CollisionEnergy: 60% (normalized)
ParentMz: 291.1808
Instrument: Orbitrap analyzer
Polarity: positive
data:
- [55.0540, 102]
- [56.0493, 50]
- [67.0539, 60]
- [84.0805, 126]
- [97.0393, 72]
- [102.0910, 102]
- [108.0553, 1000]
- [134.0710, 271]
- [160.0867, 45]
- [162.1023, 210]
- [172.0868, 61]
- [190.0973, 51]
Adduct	[M+H]+
Formula	C15H22N4O2
Precursor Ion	C15H23N4O2+
Fragments	172.0868 C10H10N3+, 162.1023 C9H12N3+, 134.0710 C7H8N3+, 108.0553 C5H6N3+, 102.0910 C5H12NO+, 84.0805 C5H10N+, 67.0539 C5H7+, 55.0540 C4H7+
Diagnostic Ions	84.0805 = tetrahydropyridinium (piperidine type)
Smiles	O=C(C1CCN(c2cnccn2)CC1)N1CCCC1CO
